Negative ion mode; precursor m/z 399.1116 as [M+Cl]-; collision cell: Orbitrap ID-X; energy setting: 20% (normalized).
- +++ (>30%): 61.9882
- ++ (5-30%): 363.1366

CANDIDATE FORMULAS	C21H20N2O4 (-0.3 ppm), C13H22ClFN6O3 (-1.1 ppm), C10H25FN4O7S (-1.6 ppm); 47 CHNOPSFCl formulas within 5 ppm
FORMULA	C21H20N2O4
PRECURSOR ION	C21H20ClN2O4-
SMILES	COc1ccc(CC(=O)Nc2cccc(C(=O)NCc3ccco3)c2)cc1
